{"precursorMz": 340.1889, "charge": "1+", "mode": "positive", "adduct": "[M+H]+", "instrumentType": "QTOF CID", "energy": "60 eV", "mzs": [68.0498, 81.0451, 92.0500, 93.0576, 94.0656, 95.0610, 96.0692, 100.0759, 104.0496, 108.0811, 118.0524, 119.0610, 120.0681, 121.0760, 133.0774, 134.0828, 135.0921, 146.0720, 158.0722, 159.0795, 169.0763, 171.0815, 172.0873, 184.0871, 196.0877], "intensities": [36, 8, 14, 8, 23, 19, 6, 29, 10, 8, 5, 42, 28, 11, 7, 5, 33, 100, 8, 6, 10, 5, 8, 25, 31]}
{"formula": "C17H21N7O", "groups": "methoxy, tertiary amine, pyridine, pyrrolidine, imidazole", "smiles": "c1c(CN2CC(OC)CC2c2nc(-c3cccnc3)c[nH]2)nnn1C"}
